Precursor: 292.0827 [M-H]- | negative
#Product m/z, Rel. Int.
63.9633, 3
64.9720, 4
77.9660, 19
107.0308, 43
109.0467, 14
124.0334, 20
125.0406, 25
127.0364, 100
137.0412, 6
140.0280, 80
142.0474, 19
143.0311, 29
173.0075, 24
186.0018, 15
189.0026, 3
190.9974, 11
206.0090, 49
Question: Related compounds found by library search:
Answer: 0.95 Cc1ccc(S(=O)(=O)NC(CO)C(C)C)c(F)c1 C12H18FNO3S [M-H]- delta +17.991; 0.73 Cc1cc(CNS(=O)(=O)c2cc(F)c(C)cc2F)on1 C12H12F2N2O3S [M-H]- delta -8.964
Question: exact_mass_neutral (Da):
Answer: 293.0897
Question: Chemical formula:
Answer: C12H17F2NO3S
Question: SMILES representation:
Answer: Cc1cc(F)c(S(=O)(=O)NC(CO)C(C)C)cc1F
Question: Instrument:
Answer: Bruker timsTOF Pro 2
Question: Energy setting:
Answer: 40 eV
Question: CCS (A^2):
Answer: 160.9
